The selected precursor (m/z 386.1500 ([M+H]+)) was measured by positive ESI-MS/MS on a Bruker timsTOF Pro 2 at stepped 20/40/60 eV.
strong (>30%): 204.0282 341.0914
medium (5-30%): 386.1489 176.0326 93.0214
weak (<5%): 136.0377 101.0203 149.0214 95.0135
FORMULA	C18H19F4N3O2
FRAGMENTS	341.0914 C16H13F4N2O2+, 204.0282 C8H5F3NO2+, 93.0214 C5H3NO+
GROUPS	amide, tertiary amine, benzene ring, pyridine, trifluoromethyl, aryl fluoride
SMILES	CN(C)C(CNC(=O)c1ccc(OCC(F)(F)F)nc1)c1cccc(F)c1
